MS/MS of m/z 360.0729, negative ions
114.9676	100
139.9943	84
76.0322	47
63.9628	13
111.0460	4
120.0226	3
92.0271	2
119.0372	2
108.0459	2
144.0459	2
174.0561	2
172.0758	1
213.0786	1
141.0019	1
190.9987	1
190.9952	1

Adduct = [M-H]-
Candidate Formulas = C12H18F3NO6S (-1.4 ppm), C15H17F2NO5S (+1.7 ppm), C12H25Cl2N3OS2 (-4.0 ppm); 111 CHNOPSFCl formulas within 10 ppm
Formula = C15H17F2NO5S
Fragments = 139.9943 C6H4O2S-; 114.9676 CHF2O2S-; 76.0322 C6H4-
Name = methyl 2-(4-difluoromethanesulfonylbenzamido)cyclopentane-1-carboxylate
Smiles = COC(=O)C1CCCC1NC(=O)c1ccc(S(=O)(=O)C(F)F)cc1
Instrument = Bruker timsTOF Pro 2
Collision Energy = 60 eV
Ccs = 180.2
